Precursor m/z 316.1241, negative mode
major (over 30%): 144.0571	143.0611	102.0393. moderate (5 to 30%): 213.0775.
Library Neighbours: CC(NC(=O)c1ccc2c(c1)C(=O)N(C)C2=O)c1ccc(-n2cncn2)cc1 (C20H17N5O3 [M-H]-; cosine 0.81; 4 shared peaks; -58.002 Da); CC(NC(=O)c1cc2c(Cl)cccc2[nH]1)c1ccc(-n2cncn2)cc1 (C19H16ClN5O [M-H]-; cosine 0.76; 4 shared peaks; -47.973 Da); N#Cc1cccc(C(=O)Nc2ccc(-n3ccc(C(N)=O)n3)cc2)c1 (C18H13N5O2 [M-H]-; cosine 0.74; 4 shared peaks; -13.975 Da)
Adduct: [M-H]-
Candidate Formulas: C15H19N5OS (+1.1 ppm), C12H25F2NO2S2 (+6.0 ppm), C7H15F4N9O (-6.9 ppm), C15H16FN5O2 (+8.1 ppm), C8H24N5O4PS (+8.6 ppm); 40 CHNOPSFCl formulas within 10 ppm
Formula: C15H19N5OS
Fragments: 213.0775 C11H9N4O-, 144.0571 C8H6N3-, 143.0611 C9H7N2-, 102.0393 C4H8NS-
Rdbe: 9
Groups: urea, thioether, benzene ring
Smiles: CC(NC(=O)N1CCSCC1)c1ccc(-n2cncn2)cc1
Instrument: Bruker timsTOF Pro 2
Collision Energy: 40 eV
Ccs: 180.8
